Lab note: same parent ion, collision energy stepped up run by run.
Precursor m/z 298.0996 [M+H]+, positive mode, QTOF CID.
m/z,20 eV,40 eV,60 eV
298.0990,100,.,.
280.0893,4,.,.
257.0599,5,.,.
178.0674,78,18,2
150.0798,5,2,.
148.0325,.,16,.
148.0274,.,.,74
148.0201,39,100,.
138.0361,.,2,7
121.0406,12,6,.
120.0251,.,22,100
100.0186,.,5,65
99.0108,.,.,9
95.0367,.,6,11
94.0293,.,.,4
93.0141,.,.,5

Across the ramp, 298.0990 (C16H13FN3O2+) is the base peak at the low end and 120.0251 (C7H3FN+) at the high end.
Molecular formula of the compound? C16H12FN3O2
Molecular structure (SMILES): CC1CN(C(=O)c2cccc(F)c2C#N)c2cccnc2O1
